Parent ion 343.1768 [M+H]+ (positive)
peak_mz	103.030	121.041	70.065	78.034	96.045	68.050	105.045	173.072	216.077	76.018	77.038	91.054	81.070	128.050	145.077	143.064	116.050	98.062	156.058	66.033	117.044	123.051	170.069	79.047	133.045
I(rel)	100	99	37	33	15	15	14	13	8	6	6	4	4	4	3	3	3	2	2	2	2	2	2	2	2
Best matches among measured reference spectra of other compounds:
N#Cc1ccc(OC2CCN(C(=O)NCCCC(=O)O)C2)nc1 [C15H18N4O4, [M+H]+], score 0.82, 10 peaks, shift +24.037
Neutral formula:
C18H22N4O3
Annotated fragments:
121.041 C6H5N2O+; 103.030 C6H3N2+; 70.065 C4H8N+
Any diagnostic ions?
70.065 = pyrrolinium (proline/pyrrolidine immonium)
Contained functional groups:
nitrile; urea; pyridine; pyrrolidine
SMILES:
N#Cc1ccc(OC2CCN(C(=O)NC3CC34CCOCC4)C2)nc1
Compound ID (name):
3-[(5-cyanopyridin-2-yl)oxy]-N-{6-oxaspiro[2.5]octan-1-yl}pyrrolidine-1-carboxamide
Which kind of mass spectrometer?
Bruker timsTOF Pro 2
Collision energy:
60 eV
CCS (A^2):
191.3
